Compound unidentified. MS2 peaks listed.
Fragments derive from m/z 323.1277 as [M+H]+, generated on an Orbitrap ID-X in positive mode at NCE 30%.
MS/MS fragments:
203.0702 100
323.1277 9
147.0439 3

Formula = C20H18O4
Smiles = CC1(C)C=Cc2c(ccc(C(=O)C=Cc3ccc(O)cc3)c2O)O1
Name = Isobavachromene
